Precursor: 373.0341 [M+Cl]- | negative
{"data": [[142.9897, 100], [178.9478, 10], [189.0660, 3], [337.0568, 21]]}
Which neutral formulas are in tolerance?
C10H17F3O7S (0.0 ppm), C13H14ClF3N2O3 (+0.6 ppm), C17H17ClFO2P (+2.4 ppm); 54 CHNOPSFCl formulas within 5 ppm
What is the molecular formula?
C13H14ClF3N2O3
Q: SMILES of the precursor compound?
Clc1ccc2c(c1)OC(NC(=O)NC(C)CC)(C(F)(F)F)O2
Instrument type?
Orbitrap ID-X
Collision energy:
NCE 20
